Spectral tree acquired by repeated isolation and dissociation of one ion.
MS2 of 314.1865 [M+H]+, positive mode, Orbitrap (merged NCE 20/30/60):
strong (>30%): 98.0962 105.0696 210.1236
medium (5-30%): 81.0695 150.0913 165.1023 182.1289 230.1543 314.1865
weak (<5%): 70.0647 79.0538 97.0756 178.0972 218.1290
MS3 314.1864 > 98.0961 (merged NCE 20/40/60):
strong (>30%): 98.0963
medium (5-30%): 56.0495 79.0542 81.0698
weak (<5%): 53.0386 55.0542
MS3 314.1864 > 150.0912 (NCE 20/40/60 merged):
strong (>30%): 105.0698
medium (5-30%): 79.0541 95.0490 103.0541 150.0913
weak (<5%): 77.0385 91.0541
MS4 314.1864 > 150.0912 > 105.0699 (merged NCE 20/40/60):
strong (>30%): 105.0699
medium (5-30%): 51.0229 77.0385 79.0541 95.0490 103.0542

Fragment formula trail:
C18H24N3O2+ -(C12H12N2O2)-> C6H12N+
C18H24N3O2+ -(C9H12N2O)-> C9H12NO+ -(CH3NO)-> C8H9+
- Formula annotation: C18H23N3O2
- Best-matching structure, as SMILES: Cc1noc(C2(NC(=O)Cc3ccccc3C)CCCCC2)n1
